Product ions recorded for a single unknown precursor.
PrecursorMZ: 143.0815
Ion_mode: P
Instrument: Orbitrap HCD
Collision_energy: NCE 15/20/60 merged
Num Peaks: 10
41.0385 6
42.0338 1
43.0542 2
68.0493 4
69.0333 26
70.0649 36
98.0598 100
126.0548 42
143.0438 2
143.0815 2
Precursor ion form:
[M+H]+
Anyone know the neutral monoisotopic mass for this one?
142.0742
Deduce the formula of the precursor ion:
C6H11N2O2+
Key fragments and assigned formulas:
126.0548 C6H8NO2+, 98.0598 C5H8NO+, 70.0649 C4H8N+, 69.0333 C4H5O+, 41.0385 C3H5+
Which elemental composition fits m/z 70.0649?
C4H8N+
Losses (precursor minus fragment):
H3N (ammonia) to 126.0548; CH3NO (formamide (or NH3 + CO)) to 98.0598
Signature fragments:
70.0649 = pyrrolinium (proline/pyrrolidine immonium)
Anyone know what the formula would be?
C6H10N2O2
Unsaturation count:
3
What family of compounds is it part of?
Amino acids, peptides, and analogues
Functional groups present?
amide, lactam
Which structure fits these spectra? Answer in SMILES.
NC(=O)CN1CCCC1=O
Compound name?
piracetam
